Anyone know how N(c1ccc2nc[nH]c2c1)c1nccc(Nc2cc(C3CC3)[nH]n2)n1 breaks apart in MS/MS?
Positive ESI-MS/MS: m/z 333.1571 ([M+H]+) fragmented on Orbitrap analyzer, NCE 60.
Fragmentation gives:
- mz:79.054 height:14
- mz:80.049 height:6
- mz:95.049 height:9
- mz:124.087 height:13 annotation:C6H10N3+
- mz:132.056 height:12 annotation:C7H6N3+
- mz:134.071 height:18 annotation:C7H8N3+
- mz:148.087 height:36
- mz:149.082 height:9
- mz:158.071 height:26
- mz:159.067 height:24
- mz:175.098 height:100
- mz:183.067 height:6 annotation:C10H7N4+
- mz:185.082 height:9 annotation:C10H9N4+
- mz:210.078 height:25 annotation:C11H8N5+
- mz:227.104 height:14 annotation:C11H11N6+
- mz:265.120 height:8
